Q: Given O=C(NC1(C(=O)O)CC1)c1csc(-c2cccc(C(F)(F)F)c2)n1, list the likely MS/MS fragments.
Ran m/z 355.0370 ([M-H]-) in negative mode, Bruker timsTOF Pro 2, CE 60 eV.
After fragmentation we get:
140.017 999
145.028 638 C7H4F3-
228.010 575 C10H5F3NS-
234.051 245
97.011 216
215.002 208
266.028 188
208.018 182
140.022 182
201.993 159
235.045 131
228.015 128
203.014 118
253.003 116 C11H4F3N2S-
240.029 115
85.012 105
Ion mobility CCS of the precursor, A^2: 186.6
